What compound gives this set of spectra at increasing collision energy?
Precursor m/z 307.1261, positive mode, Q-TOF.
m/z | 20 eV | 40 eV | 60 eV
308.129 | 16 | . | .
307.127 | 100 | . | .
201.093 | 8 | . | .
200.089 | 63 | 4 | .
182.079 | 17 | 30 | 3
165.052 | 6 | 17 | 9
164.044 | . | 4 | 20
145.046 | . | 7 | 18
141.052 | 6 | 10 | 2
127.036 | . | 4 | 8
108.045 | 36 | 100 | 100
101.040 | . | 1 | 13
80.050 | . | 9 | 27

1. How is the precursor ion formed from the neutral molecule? [M+H]+
2. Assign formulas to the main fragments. 200.089 C10H12F2NO+; 182.079 C10H10F2N+; 165.052 C10H7F2+; 164.044 C10H6F2+; 80.050 C5H6N+
3. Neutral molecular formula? C16H16F2N2O2
4. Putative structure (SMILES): Cc1cc[nH]c1C(=O)N1CC(O)CC1c1cc(F)ccc1F
5. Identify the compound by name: 5-(2,5-difluorophenyl)-1-(3-methyl-1H-pyrrole-2-carbonyl)pyrrolidin-3-ol
